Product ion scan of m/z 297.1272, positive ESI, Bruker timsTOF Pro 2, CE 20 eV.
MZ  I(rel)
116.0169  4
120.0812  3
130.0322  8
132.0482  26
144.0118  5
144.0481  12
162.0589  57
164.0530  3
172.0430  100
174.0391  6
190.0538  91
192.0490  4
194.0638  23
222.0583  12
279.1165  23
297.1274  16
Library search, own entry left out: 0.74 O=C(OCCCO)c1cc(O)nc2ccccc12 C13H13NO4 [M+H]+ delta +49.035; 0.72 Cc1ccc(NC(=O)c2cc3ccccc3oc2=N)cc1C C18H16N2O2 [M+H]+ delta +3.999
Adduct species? [M+H]+
Exact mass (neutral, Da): 296.1195
Which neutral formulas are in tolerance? C14H20N2O3S (+1.6 ppm), C9H15F3N6O2 (-3.2 ppm), C15H21O4P (+7.4 ppm); 34 CHNOPSFCl formulas within 10 ppm
Formula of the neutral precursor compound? C14H20N2O3S
Index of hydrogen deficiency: 6
Please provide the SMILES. Cc1ccc(NC(=O)CSCC(=O)NCCCO)cc1
